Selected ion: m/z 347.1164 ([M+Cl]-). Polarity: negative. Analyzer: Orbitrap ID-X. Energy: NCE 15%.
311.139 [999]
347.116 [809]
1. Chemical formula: C18H20N2O3
2. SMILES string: COCCNC(=O)c1cccc(NC(=O)Cc2ccccc2)c1
